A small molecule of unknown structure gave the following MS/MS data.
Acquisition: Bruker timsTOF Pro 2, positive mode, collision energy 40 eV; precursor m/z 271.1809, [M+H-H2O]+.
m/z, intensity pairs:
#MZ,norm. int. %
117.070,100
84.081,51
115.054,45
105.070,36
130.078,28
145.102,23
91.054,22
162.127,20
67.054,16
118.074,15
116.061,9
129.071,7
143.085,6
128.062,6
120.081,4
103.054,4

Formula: C17H24N2O2
Name: 1-[(1-hydroxycyclobutyl)methyl]-3-{[1-(2-methylphenyl)cyclopropyl]methyl}urea
Smiles: Cc1ccccc1C1(CNC(=O)NCC2(O)CCC2)CC1
